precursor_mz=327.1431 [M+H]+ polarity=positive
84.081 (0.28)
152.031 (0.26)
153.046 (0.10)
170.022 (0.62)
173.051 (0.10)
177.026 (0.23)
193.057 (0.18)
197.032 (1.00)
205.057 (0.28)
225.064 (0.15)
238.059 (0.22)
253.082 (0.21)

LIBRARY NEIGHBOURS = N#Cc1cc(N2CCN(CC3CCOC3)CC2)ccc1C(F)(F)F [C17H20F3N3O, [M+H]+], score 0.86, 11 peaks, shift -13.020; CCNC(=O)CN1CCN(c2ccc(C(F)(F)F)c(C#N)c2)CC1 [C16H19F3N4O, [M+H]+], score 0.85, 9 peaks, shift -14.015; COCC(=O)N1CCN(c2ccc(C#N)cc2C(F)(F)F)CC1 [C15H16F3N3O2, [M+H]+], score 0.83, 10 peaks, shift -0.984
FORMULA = C15H17F3N4O
PRECURSOR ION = C15H18F3N4O+
FRAGMENTS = 205.057 C11H7F2N2+; 197.032 C9H4F3N2+; 177.026 C9H3F2N2+; 170.022 C8H3F3N+; 84.081 C5H10N+
GROUPS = amide; tertiary amine; aniline nitrogen; nitrile; benzene ring; piperazine; trifluoromethyl
NAME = 2-{4-[3-cyano-4-(trifluoromethyl)phenyl]piperazin-1-yl}propanamide
SMILES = CC(C(N)=O)N1CCN(c2ccc(C(F)(F)F)c(C#N)c2)CC1
INSTRUMENT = Bruker timsTOF Pro 2
COLLISION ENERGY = 60 eV
CCS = 175.8
